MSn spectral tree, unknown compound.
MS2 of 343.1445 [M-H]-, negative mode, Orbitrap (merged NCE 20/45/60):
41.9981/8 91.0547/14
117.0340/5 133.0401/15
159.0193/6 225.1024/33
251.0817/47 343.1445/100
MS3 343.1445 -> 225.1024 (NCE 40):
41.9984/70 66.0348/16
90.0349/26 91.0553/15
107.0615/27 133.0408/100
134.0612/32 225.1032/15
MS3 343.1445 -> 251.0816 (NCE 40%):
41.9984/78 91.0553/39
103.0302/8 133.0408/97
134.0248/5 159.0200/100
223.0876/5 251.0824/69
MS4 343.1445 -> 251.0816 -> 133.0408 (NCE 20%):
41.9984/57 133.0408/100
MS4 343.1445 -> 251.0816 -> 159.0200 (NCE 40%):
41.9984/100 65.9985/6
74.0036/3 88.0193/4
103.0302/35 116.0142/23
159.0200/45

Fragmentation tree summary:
C22H19N2O2- -(C8H6O)-> C14H13N2O-
C22H19N2O2- -(C7H8)-> C15H11N2O2- -(C8H6O)-> C7H5N2O-
C22H19N2O2- -(C7H8)-> C15H11N2O2- -(C7H8)-> C8H3N2O2-
- Formula: C22H20N2O2
- Any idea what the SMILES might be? Cc1ccccc1C(=O)Nc1cccc(NC(=O)Cc2ccccc2)c1
